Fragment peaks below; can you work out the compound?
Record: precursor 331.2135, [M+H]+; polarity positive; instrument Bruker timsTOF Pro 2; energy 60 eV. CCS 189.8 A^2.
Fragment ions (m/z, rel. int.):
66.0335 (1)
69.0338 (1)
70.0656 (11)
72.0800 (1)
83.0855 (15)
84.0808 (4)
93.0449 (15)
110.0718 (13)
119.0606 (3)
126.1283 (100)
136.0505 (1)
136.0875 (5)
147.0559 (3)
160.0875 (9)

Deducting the [M+H]+ adduct from the precursor gives 331.2135 - 1.0073 = 330.2062 Da.
Candidates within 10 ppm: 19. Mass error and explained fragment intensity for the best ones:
C11H26N10S -0.1 ppm, 94%
C18H26N4O2 +2.0 ppm, 100%
C16H31N2O3P -3.0 ppm, 97%
C13H24F2N8 -9.0 ppm, 95%
C16H25F3N4 +9.4 ppm, 94%
Looks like C18H26N4O2 is the answer: fragments fit, +2.0 ppm, RDBE 8.
Which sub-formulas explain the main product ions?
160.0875 C9H10N3+, loss of C9H17NO2
136.0875 C7H10N3+, loss of C11H17NO2
126.1283 C8H16N+, loss of C10H11N3O2
110.0718 C5H8N3+, loss of C13H19NO2
93.0449 C5H5N2+, loss of C13H22N2O2
83.0855 C6H11+, loss of C12H16N4O2
70.0656 C4H8N+, loss of C14H19N3O2; pyrrolinium (proline/pyrrolidine immonium)
The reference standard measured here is N-{5-[2-(2,5-dimethylpyrrolidin-1-yl)propanamido]pyridin-2-yl}cyclopropanecarboxamide, C18H26N4O2, c1(NC(=O)C2CC2)ccc(NC(=O)C(C)N2C(C)CCC2C)cn1.
